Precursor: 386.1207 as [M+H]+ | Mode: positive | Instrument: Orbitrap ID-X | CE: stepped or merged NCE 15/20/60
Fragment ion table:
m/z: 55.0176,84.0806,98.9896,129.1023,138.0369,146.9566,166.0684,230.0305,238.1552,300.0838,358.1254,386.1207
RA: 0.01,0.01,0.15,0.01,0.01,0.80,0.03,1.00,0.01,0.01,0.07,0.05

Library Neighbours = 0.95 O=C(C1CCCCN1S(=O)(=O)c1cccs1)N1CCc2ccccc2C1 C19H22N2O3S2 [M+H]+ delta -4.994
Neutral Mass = 385.1130
Formula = C16H23N3O4S2
Groups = amide, lactam, sulfonamide, piperidine, piperazine, thiophene
Smiles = CC1(C)C(=O)NCCN1C(=O)C1CCCCN1S(=O)(=O)c1cccs1
